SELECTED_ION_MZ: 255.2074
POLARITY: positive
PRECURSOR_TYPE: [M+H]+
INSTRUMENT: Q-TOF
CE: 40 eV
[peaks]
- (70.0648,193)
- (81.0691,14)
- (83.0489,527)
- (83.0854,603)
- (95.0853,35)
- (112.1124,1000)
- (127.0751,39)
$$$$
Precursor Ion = C14H27N2O2+
Formula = C14H26N2O2
Rdbe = 3
Smiles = CC1(C)CNCCC1NC(=O)CC1CCOCC1
Name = N-(3,3-dimethylpiperidin-4-yl)-2-(oxan-4-yl)acetamide
